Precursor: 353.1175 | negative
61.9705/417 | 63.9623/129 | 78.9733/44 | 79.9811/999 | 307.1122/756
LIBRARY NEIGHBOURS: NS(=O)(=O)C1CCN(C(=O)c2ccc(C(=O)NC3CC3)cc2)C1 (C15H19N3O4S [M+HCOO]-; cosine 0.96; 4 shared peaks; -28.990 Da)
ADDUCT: [M+HCOO]-
FORMULA: C15H20N2O3S
FRAGMENTS: 307.1122 C15H19N2O3S-; 79.9811 H2NO2S-; 78.9733 HNO2S-; 63.9623 O2S-; 61.9705 NOS-
SMILES: Cc1cccc(C2(C(=O)N3CCC(S(N)(=O)=O)C3)CC2)c1
NAME: 1-[1-(3-methylphenyl)cyclopropanecarbonyl]pyrrolidine-3-sulfonamide
INSTRUMENT: Orbitrap ID-X, MSn scans merged into one pseudo-MS2
COLLISION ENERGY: merged NCE 15/20/40/60
